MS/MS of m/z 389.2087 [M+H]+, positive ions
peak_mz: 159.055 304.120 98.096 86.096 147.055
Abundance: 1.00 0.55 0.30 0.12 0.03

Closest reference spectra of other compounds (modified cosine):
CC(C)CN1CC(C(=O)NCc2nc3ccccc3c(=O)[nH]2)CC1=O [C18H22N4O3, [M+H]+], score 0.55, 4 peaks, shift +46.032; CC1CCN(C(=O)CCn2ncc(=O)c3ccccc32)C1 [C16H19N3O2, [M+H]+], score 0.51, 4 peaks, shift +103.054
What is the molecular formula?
C22H24N6O
Any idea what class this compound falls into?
Benzimidazoles
Proposed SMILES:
CC1CCCN1Cc1nc2ccc(NC(=O)c3ccc4c(cnn4C)c3)cc2[nH]1
Instrument:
Orbitrap ID-X
CE:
NCE 30
